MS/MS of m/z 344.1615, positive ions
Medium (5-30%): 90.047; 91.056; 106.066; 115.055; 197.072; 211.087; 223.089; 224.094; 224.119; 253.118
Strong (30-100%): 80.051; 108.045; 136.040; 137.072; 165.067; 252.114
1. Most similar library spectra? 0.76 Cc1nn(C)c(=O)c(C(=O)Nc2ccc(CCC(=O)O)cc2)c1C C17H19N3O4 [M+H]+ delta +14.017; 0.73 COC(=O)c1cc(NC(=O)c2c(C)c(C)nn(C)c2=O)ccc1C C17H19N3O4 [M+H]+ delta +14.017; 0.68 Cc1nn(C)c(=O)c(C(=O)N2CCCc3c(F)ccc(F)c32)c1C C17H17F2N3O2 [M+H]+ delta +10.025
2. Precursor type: [M+H]+
3. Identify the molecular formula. C18H21N3O4
4. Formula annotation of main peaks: 252.114 C15H14N3O+; 165.067 C8H9N2O2+; 137.072 C7H9N2O+; 136.040 C7H6NO2+; 108.045 C6H6NO+
5. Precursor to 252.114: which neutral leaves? C3H8O3
6. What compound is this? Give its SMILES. c1cc(CC(C)C(=O)O)ccc1NC(=O)c1c(C)c(C)nn(C)c1=O
7. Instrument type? Bruker timsTOF Pro 2
8. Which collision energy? 60 eV
9. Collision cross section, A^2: 182.1
